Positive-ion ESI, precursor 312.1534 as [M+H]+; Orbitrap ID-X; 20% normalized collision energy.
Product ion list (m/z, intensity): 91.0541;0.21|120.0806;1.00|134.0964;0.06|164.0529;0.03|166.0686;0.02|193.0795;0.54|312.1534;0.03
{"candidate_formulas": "C14H24ClF2NO2 (-0.8 ppm), C18H21N3S (+1.6 ppm), C16H23FNO2P (+3.5 ppm), C9H22ClN7O3 (-3.7 ppm); 12 CHNOPSFCl formulas within 5 ppm", "formula": "C18H21N3S", "fragments": "193.0795 C10H13N2S+; 120.0806 C8H10N+; 91.0541 C7H7+", "smiles": "CCc1ccccc1N1CN(Cc2ccccc2)CNC1=S"}
